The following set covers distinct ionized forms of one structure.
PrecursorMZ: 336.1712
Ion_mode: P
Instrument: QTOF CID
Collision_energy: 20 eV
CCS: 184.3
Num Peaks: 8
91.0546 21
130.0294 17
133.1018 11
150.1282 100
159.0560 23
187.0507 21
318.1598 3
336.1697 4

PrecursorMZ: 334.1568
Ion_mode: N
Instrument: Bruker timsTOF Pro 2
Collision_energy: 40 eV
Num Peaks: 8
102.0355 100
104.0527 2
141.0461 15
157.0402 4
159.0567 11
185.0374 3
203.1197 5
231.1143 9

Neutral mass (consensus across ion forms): 335.1639 from 336.1712 as [M+H]+, 335.1641 from 334.1568 as [M-H]-
FORMULA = C20H21N3O2
FRAGMENTS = from the [M+H]+ precursor, 187.0507 C10H7N2O2+, 159.0560 C9H7N2O+, 150.1282 C10H16N+, 130.0294 C8H4NO+, 91.0546 C7H7+
SMILES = CC(CCc1ccccc1)NC(=O)CNC(=O)c1ccc(C#N)cc1
